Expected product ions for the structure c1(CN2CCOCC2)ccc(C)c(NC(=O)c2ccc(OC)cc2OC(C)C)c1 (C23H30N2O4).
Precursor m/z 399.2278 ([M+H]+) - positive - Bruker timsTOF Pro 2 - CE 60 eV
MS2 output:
**s (>30%)** 151.040 [C8H7O3+]
**m (5-30%)** 120.081 [C8H10N+]	95.050 [C6H7O+]
**w (<5%)** 123.044 [C7H7O2+]
Ion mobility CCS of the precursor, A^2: 203.1
